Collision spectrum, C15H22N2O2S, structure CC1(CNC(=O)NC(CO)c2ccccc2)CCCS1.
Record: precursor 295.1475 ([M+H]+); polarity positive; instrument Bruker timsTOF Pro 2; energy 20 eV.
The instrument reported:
115.059 (100, C6H11S+), 117.054 (6), 121.066 (14, C8H9O+), 132.085 (3, C6H14NS+), 138.092 (15, C8H12NO+), 158.064 (6, C7H12NOS+), 175.092 (4, C7H15N2OS+), 295.149 (7, C15H23N2O2S+)
Collision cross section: 169.0
